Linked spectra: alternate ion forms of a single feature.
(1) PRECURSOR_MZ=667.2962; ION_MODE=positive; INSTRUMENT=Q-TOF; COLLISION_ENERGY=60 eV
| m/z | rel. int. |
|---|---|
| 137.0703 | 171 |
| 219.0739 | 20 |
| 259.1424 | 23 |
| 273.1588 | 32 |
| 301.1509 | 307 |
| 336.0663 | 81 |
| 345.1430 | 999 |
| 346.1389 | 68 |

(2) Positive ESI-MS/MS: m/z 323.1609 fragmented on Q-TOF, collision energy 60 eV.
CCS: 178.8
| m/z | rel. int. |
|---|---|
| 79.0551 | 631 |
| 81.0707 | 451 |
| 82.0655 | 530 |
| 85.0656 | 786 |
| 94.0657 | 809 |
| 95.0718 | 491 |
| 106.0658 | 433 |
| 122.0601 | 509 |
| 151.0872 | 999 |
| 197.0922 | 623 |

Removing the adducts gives 322.1535 from 667.2962 as [2M+Na]+; 322.1536 from 323.1609 as [M+H]+.
{"formula": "C16H22N2O5", "fragments": "from the [2M+Na]+ precursor, 345.1430 C16H22N2NaO5+; 273.1588 C16H21N2O2+; 137.0703 C7H9N2O+", "smiles": "O=C(O)c1cc(C2CCN(C(=O)CC3CCCCO3)CC2)no1"}
